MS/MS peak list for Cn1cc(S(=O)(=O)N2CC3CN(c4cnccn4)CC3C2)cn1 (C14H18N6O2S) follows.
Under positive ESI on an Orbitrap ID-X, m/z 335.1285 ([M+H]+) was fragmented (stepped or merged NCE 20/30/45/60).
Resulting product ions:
• 44.0493   16 [C2H6N+]
• 82.0648   5 [C5H8N+]
• 94.0648   7 [C6H8N+]
• 122.0709   13 [C6H8N3+]
• 139.0498   44
• 145.0064   16 [C4H5N2O2S+]
• 160.0867   10 [C9H10N3+]
• 335.1283   100 [C14H19N6O2S+]
